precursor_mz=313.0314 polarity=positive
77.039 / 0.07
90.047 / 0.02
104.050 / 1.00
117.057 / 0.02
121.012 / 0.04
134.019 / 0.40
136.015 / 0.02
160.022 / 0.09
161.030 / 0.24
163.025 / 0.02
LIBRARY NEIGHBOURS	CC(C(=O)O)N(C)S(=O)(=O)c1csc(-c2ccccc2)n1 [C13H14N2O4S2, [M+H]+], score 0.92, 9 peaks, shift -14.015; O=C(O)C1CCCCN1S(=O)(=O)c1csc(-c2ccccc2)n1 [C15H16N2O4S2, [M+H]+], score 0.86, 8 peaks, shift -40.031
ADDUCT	[M+H]+
FORMULA	C12H12N2O4S2
FRAGMENTS	161.030 C9H7NS+; 160.022 C9H6NS+; 77.039 C6H5+
NAME	(2R)-2-(2-phenyl-1,3-thiazole-4-sulfonamido)propanoic acid
SMILES	s1cc(S(=O)(=O)NC(C)C(=O)O)nc1-c1ccccc1
INSTRUMENT	Bruker timsTOF Pro 2
COLLISION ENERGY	60 eV
CCS	167.0
